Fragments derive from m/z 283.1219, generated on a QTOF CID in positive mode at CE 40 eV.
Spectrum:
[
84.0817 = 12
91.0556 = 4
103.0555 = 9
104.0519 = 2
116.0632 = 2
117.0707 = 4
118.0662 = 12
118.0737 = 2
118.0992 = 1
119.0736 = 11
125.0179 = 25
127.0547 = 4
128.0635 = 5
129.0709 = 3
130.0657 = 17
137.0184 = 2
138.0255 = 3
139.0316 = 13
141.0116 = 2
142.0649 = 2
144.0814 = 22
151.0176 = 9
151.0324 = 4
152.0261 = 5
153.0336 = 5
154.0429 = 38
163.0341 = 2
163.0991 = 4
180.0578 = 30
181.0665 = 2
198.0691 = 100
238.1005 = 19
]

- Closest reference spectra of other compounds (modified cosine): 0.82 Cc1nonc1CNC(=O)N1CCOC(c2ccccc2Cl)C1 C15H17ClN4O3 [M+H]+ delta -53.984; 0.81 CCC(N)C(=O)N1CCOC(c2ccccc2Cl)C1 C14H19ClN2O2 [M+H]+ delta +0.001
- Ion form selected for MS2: [M+H]+
- Candidate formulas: C14H19ClN2O2 (+4.0 ppm), C13H19N2O3P (+4.6 ppm), C17H15FN2O (-7.9 ppm), C11H23ClN2O2S (-8.0 ppm); 26 CHNOPSFCl formulas within 10 ppm
- Which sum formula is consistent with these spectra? C14H19ClN2O2
- Annotate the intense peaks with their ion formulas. 198.0691 C10H13ClNO+, 180.0578 C10H11ClN+, 154.0429 C8H9ClN+
- Annotation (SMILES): CC(C)(N)C(=O)N1CCOC(c2ccccc2Cl)C1
- What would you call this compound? 2-amino-1-[2-(2-chlorophenyl)morpholin-4-yl]-2-methylpropan-1-one
